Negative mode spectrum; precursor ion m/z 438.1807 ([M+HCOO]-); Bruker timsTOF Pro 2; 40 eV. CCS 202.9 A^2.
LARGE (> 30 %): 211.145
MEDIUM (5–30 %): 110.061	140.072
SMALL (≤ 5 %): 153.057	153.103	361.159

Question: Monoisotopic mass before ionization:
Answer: 393.1819
Question: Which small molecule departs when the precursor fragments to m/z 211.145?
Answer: C10H10ClNO3
Question: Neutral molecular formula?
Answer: C20H28ClN3O3
Question: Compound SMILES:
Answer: CC(=O)N1CCN(C(=O)NCCc2cccc(Cl)c2)CCC12CCOCC2
